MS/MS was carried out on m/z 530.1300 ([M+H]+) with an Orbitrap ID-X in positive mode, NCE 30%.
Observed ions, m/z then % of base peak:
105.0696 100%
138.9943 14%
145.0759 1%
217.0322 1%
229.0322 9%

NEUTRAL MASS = 529.1227
CANDIDATE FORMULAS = C29H24ClN3O3S (+0.1 ppm), C19H36Cl2F2NO3PS2 (+1.5 ppm), C22H23N7O5S2 (+4.8 ppm); 265 CHNOPSFCl formulas within 5 ppm
FORMULA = C29H24ClN3O3S
FRAGMENTS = 229.0322 C13H9O2S+; 138.9943 C7H4ClO+; 105.0696 C8H9+
SMILES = Cc1ccc(CN(Cc2ccc(-c3ccccc3S(=O)(=O)NC#N)cc2)C(=O)c2ccccc2Cl)cc1
